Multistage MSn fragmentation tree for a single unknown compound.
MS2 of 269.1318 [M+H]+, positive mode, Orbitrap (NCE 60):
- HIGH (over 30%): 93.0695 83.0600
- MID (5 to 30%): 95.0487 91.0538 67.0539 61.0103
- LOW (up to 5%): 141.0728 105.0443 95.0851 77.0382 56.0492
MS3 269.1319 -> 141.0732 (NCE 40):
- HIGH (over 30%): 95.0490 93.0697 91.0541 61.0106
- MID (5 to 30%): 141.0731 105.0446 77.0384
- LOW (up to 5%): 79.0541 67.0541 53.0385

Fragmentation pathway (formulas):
C13H21N2O2S+ -(C5H8N2O2)-> C8H13S+
1. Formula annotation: C13H20N2O2S
2. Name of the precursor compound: 1-(4-methyl-1H-pyrazol-1-yl)-4-[(methylsulfanyl)methyl]cyclohexane-1-carboxylic acid
3. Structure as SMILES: CSCC1CCC(C(=O)O)(n2cc(C)cn2)CC1
